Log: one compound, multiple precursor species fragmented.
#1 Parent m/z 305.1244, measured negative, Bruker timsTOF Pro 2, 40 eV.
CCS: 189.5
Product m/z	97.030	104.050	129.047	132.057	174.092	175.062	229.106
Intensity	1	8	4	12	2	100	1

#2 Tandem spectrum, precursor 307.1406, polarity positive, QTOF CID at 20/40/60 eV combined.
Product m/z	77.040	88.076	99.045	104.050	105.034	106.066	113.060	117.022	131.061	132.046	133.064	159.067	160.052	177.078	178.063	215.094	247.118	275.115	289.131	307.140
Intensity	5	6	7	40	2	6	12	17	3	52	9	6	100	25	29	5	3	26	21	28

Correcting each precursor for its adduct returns 306.1317 from 305.1244 as [M-H]-, 306.1333 from 307.1406 as [M+H]+.
formula	C14H18N4O4
fragments	from the [M+H]+ precursor, 289.131 C14H17N4O3+; 275.115 C13H15N4O3+; 177.078 C8H9N4O+; 160.052 C8H6N3O+; 113.060 C6H9O2+
smiles	COCC(C)(CC(=O)O)NC(=O)c1ccc2c(c1)nnn2C
